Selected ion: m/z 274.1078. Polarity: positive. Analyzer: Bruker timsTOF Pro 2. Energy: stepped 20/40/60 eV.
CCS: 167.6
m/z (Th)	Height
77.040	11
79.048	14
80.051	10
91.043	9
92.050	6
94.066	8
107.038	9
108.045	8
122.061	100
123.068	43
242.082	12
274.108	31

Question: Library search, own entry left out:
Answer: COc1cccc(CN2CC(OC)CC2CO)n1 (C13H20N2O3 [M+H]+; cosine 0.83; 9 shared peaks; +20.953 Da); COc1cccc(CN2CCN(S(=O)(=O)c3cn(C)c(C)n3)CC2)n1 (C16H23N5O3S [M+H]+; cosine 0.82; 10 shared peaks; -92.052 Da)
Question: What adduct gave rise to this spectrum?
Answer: [M+H]+
Question: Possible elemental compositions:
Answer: C15H15NO4 (+1.5 ppm), C16H11N5 (-3.4 ppm), C9H16N5O3P (+5.3 ppm), C13H12FN5O (-7.6 ppm), C7H20ClN5O2S (-7.7 ppm); 23 CHNOPSFCl formulas within 10 ppm
Question: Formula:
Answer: C15H15NO4
Question: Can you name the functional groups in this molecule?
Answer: ester, methoxy, benzene ring, pyridine
Question: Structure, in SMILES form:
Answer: COC(=O)c1ccc(OCc2cccc(OC)n2)cc1
Question: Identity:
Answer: methyl 4-[(6-methoxypyridin-2-yl)methoxy]benzoate
